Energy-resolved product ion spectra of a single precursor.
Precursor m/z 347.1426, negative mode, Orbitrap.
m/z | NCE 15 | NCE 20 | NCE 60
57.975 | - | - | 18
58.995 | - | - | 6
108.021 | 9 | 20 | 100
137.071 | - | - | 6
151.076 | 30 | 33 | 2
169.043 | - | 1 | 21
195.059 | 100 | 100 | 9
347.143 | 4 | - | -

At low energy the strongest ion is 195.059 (C9H11N2OS-), but at high energy 108.021 (C6H4O2-) outgrows it.
{"adduct": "[M-H]-", "formula": "C18H24N2O3S", "smiles": "CC(C)Oc1ccc(OCCSc2nc(=O)c(CC)c(C)[nH]2)cc1"}
